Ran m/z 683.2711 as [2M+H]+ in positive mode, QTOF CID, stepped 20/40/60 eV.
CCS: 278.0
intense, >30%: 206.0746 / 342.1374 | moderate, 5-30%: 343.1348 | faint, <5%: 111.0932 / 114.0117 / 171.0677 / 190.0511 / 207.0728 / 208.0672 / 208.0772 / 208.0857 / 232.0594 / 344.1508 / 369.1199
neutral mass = 341.1310
formula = C17H19N5OS
fragments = 342.1374 C17H20N5OS+, 206.0746 C10H12N3S+
smiles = Cc1ccc(Cc2nnc(NC(=O)NC3CCCC3C#N)s2)cc1
